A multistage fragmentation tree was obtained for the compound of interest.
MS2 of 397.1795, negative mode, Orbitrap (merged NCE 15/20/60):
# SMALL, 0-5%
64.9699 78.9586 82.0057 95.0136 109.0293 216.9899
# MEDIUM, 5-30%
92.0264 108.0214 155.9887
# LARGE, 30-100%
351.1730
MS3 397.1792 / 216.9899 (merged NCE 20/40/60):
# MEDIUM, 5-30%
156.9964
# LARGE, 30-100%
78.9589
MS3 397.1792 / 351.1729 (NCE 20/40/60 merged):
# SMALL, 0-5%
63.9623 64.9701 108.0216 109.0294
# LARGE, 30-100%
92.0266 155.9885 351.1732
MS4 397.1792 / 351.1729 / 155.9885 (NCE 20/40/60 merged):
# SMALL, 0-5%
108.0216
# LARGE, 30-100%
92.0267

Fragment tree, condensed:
C19H29N2O5S-, minus CH2O2 gives C18H27N2O3S-, minus C12H23N2 gives C6H4O3S-
Q: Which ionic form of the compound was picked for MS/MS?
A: [M+HCOO]-
Q: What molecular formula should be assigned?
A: C18H28N2O3S
Q: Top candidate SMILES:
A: N1(CCC2CCCN2S(=O)(=O)c2cccc(O)c2)CCC(C)CC1
